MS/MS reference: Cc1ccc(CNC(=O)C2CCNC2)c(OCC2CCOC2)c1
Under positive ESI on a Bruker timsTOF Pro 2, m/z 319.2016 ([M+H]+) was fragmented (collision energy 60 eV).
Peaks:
strong (>30%): 172.0892 [C12H12O+] 157.0654 [C11H9O+] 146.0733 [C10H10O+] 135.0813 [C9H11O+] 129.0704 [C10H9+] 105.0707 [C8H9+] 91.0549 [C7H7+] 79.0549 [C6H7+]
medium (5-30%): 133.1020 [C10H13+] 107.0864 [C8H11+] 83.0501 [C5H7O+] 77.0395 [C6H5+]
